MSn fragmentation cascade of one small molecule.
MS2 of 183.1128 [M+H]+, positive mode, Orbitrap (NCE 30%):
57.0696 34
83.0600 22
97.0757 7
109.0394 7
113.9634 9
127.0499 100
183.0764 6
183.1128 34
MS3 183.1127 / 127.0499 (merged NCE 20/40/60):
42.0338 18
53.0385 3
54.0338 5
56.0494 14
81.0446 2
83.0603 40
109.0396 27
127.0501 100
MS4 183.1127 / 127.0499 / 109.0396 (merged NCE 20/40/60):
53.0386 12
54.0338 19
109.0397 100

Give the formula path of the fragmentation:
C9H15N2O2+, minus C4H8 gives C5H7N2O2+, minus H2O gives C5H5N2O+
Question: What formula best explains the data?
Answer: C9H14N2O2
Question: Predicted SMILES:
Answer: Cn1nc(C(C)(C)C)cc1C(=O)O
